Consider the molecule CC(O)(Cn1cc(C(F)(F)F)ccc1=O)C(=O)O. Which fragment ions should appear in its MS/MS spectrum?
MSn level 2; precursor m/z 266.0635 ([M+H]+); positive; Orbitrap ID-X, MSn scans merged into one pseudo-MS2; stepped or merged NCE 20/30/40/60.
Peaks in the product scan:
#  ProductMz  INTENSITY
1  57.0334  114
2  75.0040  50
3  104.0130  59
4  146.0211  47
5  164.0317  647
6  220.0579  999
7  266.0633  106
